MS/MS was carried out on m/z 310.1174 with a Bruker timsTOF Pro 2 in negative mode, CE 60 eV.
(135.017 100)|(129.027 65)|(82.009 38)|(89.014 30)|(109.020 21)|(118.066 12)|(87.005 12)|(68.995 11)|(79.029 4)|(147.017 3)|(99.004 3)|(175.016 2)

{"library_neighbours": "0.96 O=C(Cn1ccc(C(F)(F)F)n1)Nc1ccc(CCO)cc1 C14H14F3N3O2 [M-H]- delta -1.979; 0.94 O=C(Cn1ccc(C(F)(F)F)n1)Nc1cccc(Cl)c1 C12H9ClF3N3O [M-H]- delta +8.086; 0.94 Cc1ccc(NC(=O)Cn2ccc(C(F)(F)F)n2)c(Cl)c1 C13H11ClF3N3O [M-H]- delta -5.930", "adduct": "[M-H]-", "neutral_mass": "311.1245", "formula": "C15H16F3N3O", "fragments": "135.017 C4H2F3N2-; 129.027 C5H3F2N2-; 89.014 C5HN2-", "smiles": "c1c(NC(=O)Cn2ccc(C(F)(F)F)n2)cccc1C(C)C"}
